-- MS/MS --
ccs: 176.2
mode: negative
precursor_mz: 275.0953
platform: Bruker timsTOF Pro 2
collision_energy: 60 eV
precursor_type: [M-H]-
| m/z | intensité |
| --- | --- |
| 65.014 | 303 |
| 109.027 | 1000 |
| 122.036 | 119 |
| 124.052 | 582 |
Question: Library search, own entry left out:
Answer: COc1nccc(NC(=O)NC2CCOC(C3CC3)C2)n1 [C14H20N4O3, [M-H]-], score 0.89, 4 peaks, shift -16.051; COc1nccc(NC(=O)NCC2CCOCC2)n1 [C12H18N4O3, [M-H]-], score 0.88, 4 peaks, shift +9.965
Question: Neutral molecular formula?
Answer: C13H13FN4O2
Question: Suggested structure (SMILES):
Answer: COc1nccc(NC(=O)NCc2cccc(F)c2)n1
